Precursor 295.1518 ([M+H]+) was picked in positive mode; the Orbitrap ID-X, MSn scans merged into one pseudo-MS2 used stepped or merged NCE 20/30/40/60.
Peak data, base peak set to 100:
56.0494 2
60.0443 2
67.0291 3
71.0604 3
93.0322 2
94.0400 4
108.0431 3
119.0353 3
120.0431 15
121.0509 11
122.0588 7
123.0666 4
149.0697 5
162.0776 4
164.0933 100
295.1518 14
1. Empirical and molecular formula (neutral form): C12H18N6O3
2. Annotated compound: Puromycin aminonucleoside
3. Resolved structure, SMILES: CN(C)c1ncnc2c1ncn2C1OC(CO)C(N)C1O
